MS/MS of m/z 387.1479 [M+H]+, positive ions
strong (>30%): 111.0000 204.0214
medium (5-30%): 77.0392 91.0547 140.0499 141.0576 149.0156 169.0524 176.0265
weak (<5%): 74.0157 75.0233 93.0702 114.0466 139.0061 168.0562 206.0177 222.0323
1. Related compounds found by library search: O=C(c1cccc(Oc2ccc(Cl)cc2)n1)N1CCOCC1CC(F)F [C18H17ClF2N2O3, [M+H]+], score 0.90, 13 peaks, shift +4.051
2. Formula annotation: C21H23ClN2O3
3. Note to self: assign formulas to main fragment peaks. 204.0214 C11H7ClNO+; 176.0265 C10H7ClN+; 141.0576 C10H7N+; 140.0499 C10H6N+; 111.0000 C6H4Cl+; 93.0702 C7H9+; 91.0547 C7H7+; 77.0392 C6H5+
4. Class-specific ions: 77.0392 = phenyl
5. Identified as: 6-[6-(4-chlorophenoxy)pyridine-2-carbonyl]-2-ethoxy-6-azaspiro[3.4]octane
6. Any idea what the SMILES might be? CCOC1CC2(CCN(C(=O)c3cccc(Oc4ccc(Cl)cc4)n3)C2)C1
7. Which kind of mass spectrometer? Bruker timsTOF Pro 2
8. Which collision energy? 60 eV
9. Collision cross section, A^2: 199.2
